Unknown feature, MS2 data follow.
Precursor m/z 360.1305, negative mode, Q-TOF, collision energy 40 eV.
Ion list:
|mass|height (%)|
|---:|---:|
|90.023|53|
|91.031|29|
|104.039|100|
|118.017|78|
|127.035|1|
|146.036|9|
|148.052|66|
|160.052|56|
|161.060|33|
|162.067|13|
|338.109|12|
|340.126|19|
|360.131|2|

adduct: [M-H]-
formula: C17H20FN5OS
smiles: Cc1nc(CN2CC(F)CC2CN(C)C(=O)c2cc(C#N)c[nH]2)cs1
